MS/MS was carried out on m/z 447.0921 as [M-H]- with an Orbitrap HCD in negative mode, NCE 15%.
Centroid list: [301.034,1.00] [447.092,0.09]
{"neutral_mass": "448.1006", "candidate_formulas": "C12H25ClF3N2O8P (+1.0 ppm), C13H18ClF5N8S (+2.2 ppm), C21H20O11 (-2.6 ppm), C16H23ClFN6O2PS (-4.4 ppm), C14H26ClN2O10P (-4.4 ppm); 174 CHNOPSFCl formulas within 5 ppm", "formula": "C21H20O11", "precursor_ion": "C21H19O11-", "fragments": "301.034 C15H9O7-", "neutral_losses": "C6H10O4 (an anhydro-deoxyhexose) to 301.034", "smiles": "CC1OC(Oc2cc(O)c3c(=O)c(O)c(-c4ccc(O)cc4)oc3c2O)C(O)C(O)C1O", "name": "Rhodionin", "main_family": "Crassulaceae"}
